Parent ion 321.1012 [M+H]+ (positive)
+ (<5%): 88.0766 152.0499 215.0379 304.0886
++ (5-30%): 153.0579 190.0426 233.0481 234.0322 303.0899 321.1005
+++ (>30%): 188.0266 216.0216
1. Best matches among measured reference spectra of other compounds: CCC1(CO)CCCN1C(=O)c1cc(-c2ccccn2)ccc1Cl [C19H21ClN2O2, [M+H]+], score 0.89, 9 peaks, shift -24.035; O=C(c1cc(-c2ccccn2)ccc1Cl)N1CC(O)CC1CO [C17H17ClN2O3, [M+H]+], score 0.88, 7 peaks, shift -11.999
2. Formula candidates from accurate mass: C9H19F2N2O6P (-3.0 ppm), C16H17ClN2O3 (+3.6 ppm), C9H14ClFN8O2 (+8.4 ppm); 75 CHNOPSFCl formulas within 10 ppm
3. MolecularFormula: C16H17ClN2O3
4. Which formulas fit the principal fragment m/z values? 216.0216 C12H7ClNO+; 188.0266 C11H7ClN+; 153.0579 C11H7N+
5. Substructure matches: amide, alcohol, benzene ring, pyridine, aryl chloride
6. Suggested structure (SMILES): CC(CO)(CO)NC(=O)c1cc(-c2ccccn2)ccc1Cl
7. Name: 2-chloro-N-(1,3-dihydroxy-2-methylpropan-2-yl)-5-(pyridin-2-yl)benzamide
8. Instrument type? Bruker timsTOF Pro 2
9. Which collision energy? stepped 20/40/60 eV
